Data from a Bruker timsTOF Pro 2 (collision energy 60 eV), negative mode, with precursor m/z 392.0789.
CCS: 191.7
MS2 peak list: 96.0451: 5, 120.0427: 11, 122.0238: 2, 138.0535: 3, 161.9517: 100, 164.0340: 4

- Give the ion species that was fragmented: [M+HCOO]-
- Give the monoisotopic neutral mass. 347.0803
- Determine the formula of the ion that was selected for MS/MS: C15H20Cl2N3O5-
- Write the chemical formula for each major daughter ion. 161.9517 C5H2Cl2NO-; 96.0451 C5H6NO-
- What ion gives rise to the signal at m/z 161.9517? C5H2Cl2NO-
- Assign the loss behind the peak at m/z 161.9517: C10H18N2O4
- Anyone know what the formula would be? C14H19Cl2N3O3
- Unsaturation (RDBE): 6
- Notes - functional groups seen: alcohol; urea; pyridine; aryl chloride
- What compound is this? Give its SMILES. O=C(NCCOc1ncc(Cl)cc1Cl)NCCC1(O)CCC1
